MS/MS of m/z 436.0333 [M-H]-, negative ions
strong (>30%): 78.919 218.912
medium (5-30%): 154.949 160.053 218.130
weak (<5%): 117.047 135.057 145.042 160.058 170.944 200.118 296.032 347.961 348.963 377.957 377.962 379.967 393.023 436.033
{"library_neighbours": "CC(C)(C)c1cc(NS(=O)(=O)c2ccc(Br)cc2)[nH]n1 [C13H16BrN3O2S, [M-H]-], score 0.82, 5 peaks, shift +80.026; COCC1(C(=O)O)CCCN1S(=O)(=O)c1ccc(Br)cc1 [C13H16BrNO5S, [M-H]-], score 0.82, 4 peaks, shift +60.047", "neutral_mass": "437.0409", "formula": "C18H20BrN3O3S", "precursor_ion": "C18H19BrN3O3S-", "fragments": "218.912 C6H4BrO2S-; 218.130 C12H16N3O-; 78.919 Br-", "diagnostic_ions": "78.919 = bromide", "rdbe": "10", "groups": "amide; aniline nitrogen; sulfonamide; benzene ring; piperidine; aryl bromide", "smiles": "NC(=O)c1cc(N2CCCCC2)ccc1NS(=O)(=O)c1cccc(Br)c1", "instrument": "Bruker timsTOF Pro 2", "collision_energy": "60 eV", "ccs": "197.8"}
